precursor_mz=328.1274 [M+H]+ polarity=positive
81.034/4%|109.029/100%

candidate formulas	C10H14FN9O3 (-0.7 ppm), C15H16F3N3O2 (+2.0 ppm), C13H13N9O2 (+2.8 ppm), C13H21N5OS2 (+4.2 ppm), C17H17N3O4 (-5.4 ppm); 51 CHNOPSFCl formulas within 10 ppm
formula	C15H16F3N3O2
fragments	109.029 C6H5O2+
smiles	C1(n2ccc(C(F)(F)F)n2)CCN(C(=O)c2occc2C)CC1
name	1-(3-methylfuran-2-carbonyl)-4-[3-(trifluoromethyl)-1H-pyrazol-1-yl]piperidine
instrument	Bruker timsTOF Pro 2
collision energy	60 eV
ccs	163.5
